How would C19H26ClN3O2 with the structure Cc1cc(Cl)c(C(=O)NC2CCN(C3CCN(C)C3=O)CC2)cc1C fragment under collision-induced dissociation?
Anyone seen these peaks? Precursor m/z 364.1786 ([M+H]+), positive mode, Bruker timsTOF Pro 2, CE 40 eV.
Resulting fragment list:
| m/z | rel. int. | ion |
|---|---|---|
| 167.027 | 100 | C9H8ClO+ |
| 127.087 | 70 | C6H11N2O+ |
| 110.097 | 25 | C7H12N+ |
| 181.134 | 23 | C10H17N2O+ |
| 99.092 | 19 | C5H11N2+ |
| 293.141 | 12 | C16H22ClN2O+ |
| 250.099 | 6 | C14H17ClNO+ |
